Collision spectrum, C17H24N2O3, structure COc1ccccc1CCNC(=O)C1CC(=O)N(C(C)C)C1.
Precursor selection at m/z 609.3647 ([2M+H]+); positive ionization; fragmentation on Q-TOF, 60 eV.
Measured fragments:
135.0817 999
234.1128 484
72.0811 457
263.1400 156
216.1041 92
152.1060 26
105.0698 24
CCS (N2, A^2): 248.8
